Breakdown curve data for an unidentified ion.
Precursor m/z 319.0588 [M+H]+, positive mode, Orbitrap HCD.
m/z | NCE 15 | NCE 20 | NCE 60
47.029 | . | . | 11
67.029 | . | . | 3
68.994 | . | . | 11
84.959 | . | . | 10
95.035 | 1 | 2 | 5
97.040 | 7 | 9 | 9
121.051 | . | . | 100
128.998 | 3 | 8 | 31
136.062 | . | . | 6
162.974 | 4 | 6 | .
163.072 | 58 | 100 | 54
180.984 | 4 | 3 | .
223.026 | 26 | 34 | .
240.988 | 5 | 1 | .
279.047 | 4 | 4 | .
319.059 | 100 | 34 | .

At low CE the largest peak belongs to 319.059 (C10H10F3N6OS+); by high CE, 121.051 (C5H5N4+) is largest.
Fragments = 223.026 C6H6F3N4S+; 163.072 C6H7N6+; 121.051 C5H5N4+; 68.994 CF3+
Formula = C10H9F3N6OS
Smiles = n1cccnc1-n1ncnc1NC(=O)C(C)SC(F)(F)F
Name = N-[1-(pyrimidin-2-yl)-1H-1,2,4-triazol-5-yl]-2-[(trifluoromethyl)sulfanyl]propanamide
